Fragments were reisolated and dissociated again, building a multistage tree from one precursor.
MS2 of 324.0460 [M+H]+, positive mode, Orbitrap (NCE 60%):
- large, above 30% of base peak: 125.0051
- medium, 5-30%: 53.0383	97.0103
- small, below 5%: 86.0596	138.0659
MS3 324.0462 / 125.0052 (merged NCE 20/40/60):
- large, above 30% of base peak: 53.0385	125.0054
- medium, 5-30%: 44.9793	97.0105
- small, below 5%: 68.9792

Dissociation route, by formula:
C15H15ClNO3S+, minus C9H10ClNO2 gives C6H5OS+
formula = C15H14ClNO3S
smiles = C(=O)(COC(=O)c1sccc1C)NCc1cccc(Cl)c1
